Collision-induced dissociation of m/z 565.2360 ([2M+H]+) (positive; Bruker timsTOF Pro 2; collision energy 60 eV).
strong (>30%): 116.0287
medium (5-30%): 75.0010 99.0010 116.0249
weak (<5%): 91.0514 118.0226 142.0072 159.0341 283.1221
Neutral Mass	282.1150
Formula	C12H18N4O2S
Precursor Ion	C24H37N8O4S2+
Fragments	116.0287 C3H6N3S+, 99.0010 C3H3N2S+
Name	rac-3-[(1R,5R,6S)-3-(hydroxymethyl)bicyclo[3.2.0]heptan-6-yl]-1-(5-methyl-1,3,4-thiadiazol-2-yl)urea
Smiles	Cc1nnc(NC(=O)NC2CC3CC(CO)CC32)s1
